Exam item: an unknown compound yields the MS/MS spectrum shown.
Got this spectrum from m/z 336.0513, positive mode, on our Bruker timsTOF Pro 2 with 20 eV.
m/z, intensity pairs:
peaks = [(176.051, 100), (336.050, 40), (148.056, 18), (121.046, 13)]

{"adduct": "[M+H]+", "formula": "C16H11F2NO3S", "smiles": "c1cc(-c2nc(CS(=O)(=O)c3ccc(F)cc3)co2)ccc1F"}
